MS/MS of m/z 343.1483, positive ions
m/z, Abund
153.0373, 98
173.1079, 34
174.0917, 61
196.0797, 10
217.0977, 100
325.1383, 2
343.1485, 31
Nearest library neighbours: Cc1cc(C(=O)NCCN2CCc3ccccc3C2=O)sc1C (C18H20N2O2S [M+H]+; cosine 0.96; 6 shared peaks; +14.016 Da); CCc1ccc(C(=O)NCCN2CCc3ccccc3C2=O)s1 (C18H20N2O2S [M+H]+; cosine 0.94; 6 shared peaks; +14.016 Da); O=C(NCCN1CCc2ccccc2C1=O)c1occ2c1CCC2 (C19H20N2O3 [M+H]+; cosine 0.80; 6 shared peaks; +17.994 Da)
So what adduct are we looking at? [M+H]+
Monoisotopic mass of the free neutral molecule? 342.1402
MolecularFormula: C19H22N2O2S
Putative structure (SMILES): CCc1sc(C(=O)NCCN2CCc3ccccc3C2=O)cc1C
Instrument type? Bruker timsTOF Pro 2
CE: 20 eV
Collision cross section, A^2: 186.9
